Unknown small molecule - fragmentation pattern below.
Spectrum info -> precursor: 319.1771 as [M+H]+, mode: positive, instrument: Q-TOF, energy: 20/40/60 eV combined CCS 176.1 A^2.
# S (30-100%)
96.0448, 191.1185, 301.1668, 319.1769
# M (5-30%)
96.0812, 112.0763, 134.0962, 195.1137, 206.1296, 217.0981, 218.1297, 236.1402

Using [M+H]+, the arithmetic 319.1771 - 1.0073 gives 318.1698 Da for M.
Within 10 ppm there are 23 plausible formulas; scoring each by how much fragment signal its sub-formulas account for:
C16H22N4O3 +2.0 ppm, 100%
C10H23N8O2P +5.2 ppm, 100%
C9H19FN10O2 +6.8 ppm, 100%
Fragment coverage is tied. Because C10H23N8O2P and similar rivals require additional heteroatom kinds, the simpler C16H22N4O3 is chosen (+2.0 ppm; RDBE 8).
Product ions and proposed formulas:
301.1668 C16H21N4O2+, loss of water (H2O)
236.1402 C12H18N3O2+, loss of C4H5NO
218.1297 C12H16N3O+, loss of C4H7NO2
217.0981 C12H13N2O2+, loss of C4H10N2O
195.1137 C10H15N2O2+, loss of C6H8N2O
191.1185 C11H15N2O+, loss of C5H8N2O2
112.0763 C6H10NO+, loss of C10H13N3O2
96.0812 C6H10N+, loss of C10H13N3O3
96.0448 C5H6NO+, loss of C11H17N3O2
Here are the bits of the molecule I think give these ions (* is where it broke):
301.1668 *C1(Cc2nc(C3CC3)no2)CCCN(Cc2cc(C)no2)C1
236.1402 *CN1CCCC(O)(Cc2nc(C3CC3)no2)C1
218.1297 *CN1CCCC(*)(Cc2nc(C3CC3)no2)C1
195.1137 *C1(O)CCCN(Cc2cc(C)no2)C1
Taken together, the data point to Cc1cc(CN2CCCC(O)(Cc3nc(C4CC4)no3)C2)on1 (C16H22N4O3).
Stereochemistry: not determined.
